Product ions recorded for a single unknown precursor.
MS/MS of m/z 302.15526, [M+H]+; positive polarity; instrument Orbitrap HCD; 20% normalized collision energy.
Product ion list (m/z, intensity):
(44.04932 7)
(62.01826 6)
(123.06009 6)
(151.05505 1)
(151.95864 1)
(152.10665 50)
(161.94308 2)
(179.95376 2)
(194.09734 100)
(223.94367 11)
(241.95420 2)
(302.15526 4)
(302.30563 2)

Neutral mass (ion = [M+H]+): 302.15526 - 1.0073 = 301.1480 Da.
We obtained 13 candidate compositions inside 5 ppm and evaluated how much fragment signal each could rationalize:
C18H20FNO2 +0.6 ppm, 88%
C15H21F2NO3 -3.2 ppm, 88%
C21H19NO +4.4 ppm, 84%
No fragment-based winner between C18H20FNO2 and C15H21F2NO3; C18H20FNO2 is assigned (+0.6 ppm, RDBE 9).
Sub-formulas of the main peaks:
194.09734 C11H13FNO+, loss of C7H8O
152.10665 C9H14NO+, loss of C9H7FO
123.06009 C8H8F+, loss of C10H13NO2
44.04932 C2H6N+, loss of C16H15FO2
Cleaved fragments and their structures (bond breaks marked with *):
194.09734 *CCNC(=O)CCc1ccccc1F
152.10665 *NCCOc1ccc(C)cc1
123.06009 *CCc1ccccc1F
The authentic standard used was 3-(2-fluorophenyl)-N-[2-(4-methylphenoxy)ethyl]propanamide, C18H20FNO2, SMILES C(Cc1ccccc1F)C(=O)NCCOc1ccc(C)cc1.
